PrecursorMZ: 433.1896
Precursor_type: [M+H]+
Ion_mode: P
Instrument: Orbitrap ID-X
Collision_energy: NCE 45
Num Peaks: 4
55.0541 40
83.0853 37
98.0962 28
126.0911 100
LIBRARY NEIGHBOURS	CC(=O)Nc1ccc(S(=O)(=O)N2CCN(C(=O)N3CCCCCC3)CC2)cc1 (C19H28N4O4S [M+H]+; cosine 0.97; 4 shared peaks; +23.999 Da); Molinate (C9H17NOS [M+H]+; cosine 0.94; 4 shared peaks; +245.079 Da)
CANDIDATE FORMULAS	C21H28N4O4S (-1.9 ppm), C21H34ClO5P (-2.1 ppm), C12H27F3N10S2 (+2.2 ppm), C13H27ClF2N8O4 (+2.6 ppm); 84 CHNOPSFCl formulas within 5 ppm
FORMULA	C21H28N4O4S
PRECURSOR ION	C21H29N4O4S+
FRAGMENTS	126.0911 C7H12NO+, 98.0962 C6H12N+, 83.0853 C6H11+, 55.0541 C4H7+
RDBE	10
GROUPS	amide, sulfonamide, benzene ring, piperidine
SMILES	CC1CCN(S(=O)(=O)c2ccc(-c3nnc(C(=O)N4CCCCCC4)o3)cc2)CC1
NAME	1-(5-{4-[(4-METHYLPIPERIDIN-1-YL)SULFONYL]PHENYL}-1,3,4-OXADIAZOLE-2-CARBONYL)AZEPANE
